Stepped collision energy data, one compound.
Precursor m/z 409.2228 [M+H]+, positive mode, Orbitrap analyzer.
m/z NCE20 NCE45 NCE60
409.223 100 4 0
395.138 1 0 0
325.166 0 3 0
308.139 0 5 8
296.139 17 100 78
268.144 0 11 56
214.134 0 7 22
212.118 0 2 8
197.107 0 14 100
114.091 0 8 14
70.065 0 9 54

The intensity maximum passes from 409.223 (C23H29N4O3+) at low energy to 197.107 (C13H13N2+) at high energy.
1. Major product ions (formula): 296.139 C17H18N3O2+, 268.144 C16H18N3O+, 214.134 C13H16N3+, 197.107 C13H13N2+, 114.091 C6H12NO+, 70.065 C4H8N+
2. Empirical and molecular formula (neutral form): C23H28N4O3
3. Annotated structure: O=C(C1CC(=O)N(C2CCOCC2)C1)N1CCC(c2ccc3cccnc3n2)CC1
